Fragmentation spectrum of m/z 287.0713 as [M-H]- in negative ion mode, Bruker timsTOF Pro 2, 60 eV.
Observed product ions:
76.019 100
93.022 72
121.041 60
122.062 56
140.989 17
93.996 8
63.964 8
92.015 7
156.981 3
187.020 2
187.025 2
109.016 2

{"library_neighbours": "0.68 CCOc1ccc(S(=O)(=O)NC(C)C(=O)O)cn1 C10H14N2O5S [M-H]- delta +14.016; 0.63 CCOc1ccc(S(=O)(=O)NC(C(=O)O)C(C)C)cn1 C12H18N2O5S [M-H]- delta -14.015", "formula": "C11H16N2O5S", "fragments": "122.062 C7H8NO-; 93.022 C5H3NO-; 76.019 C5H2N-", "groups": "carboxylic acid, sulfonamide, pyridine", "smiles": "CCOc1ccc(S(=O)(=O)N(C)C(C)C(=O)O)cn1"}
